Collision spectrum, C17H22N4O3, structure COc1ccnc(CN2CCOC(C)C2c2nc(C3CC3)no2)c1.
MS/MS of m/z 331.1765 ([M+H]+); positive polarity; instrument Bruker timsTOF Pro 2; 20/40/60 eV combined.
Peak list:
strong [over 30%]:
221.1299 [C12H17N2O2+]
medium [5 to 30%]:
84.0449 [C4H6NO+], 99.0683, 123.0688, 124.0762 [C7H10NO+], 331.1765 [C17H23N4O3+]
weak [up to 5%]:
98.0608 [C5H8NO+], 112.0764 [C6H10NO+], 176.0716 [C10H10NO2+]
CCS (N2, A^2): 176.1
